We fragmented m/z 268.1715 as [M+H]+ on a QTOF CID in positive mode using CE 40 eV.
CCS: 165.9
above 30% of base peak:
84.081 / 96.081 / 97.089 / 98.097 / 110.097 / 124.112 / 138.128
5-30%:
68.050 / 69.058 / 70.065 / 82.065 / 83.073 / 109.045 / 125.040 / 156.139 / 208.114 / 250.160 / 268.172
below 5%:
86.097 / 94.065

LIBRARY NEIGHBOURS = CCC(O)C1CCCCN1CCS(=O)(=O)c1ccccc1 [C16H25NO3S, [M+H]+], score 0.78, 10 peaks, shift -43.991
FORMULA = C15H22FNO2
PRECURSOR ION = C15H23FNO2+
DIAGNOSTIC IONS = 84.081 = tetrahydropyridinium (piperidine type)
RDBE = 5
SMILES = CCC(O)CN1CCC(Oc2cccc(F)c2)CC1
